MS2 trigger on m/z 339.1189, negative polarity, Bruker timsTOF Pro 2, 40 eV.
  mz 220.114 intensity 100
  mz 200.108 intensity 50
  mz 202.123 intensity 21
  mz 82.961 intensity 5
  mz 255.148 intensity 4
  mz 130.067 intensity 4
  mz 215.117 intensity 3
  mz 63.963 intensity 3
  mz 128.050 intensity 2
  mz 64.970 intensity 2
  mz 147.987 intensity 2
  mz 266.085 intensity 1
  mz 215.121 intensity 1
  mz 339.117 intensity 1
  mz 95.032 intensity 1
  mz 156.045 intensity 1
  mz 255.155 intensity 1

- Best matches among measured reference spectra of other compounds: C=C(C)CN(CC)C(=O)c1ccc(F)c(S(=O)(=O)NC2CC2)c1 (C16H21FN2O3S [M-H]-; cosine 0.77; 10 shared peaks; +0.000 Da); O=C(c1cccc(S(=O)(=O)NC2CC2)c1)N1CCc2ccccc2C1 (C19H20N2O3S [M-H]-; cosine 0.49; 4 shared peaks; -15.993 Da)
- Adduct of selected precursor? [M-H]-
- Monoisotopic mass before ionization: 340.1257
- Which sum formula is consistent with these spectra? C16H21FN2O3S
- Elemental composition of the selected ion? C16H20FN2O3S-
- Which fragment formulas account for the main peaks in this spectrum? 220.114 C13H15FNO-, 202.123 C13H16NO-, 200.108 C13H14NO-
- Any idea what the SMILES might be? O=C(c1ccc(F)c(S(=O)(=O)NC2CC2)c1)N1CCCCCC1
- Substance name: 5-(azepane-1-carbonyl)-N-cyclopropyl-2-fluorobenzene-1-sulfonamide
